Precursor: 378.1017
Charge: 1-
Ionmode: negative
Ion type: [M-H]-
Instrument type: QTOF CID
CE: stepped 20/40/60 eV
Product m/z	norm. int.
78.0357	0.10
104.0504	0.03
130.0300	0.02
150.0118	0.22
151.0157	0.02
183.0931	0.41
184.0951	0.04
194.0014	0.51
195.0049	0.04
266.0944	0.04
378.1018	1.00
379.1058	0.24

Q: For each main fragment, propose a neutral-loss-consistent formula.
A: 194.0014 C9H5ClNO2-; 183.0931 C12H11N2-; 150.0118 C8H5ClN-
Q: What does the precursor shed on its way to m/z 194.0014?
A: C12H12N2
Q: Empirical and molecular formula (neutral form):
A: C21H18ClN3O2
Q: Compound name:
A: 2-[(3-chlorophenyl)formamido]-N-{4-[(pyridin-4-yl)methyl]phenyl}acetamide
Q: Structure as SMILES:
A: O=C(CNC(=O)c1cccc(Cl)c1)Nc1ccc(Cc2ccncc2)cc1
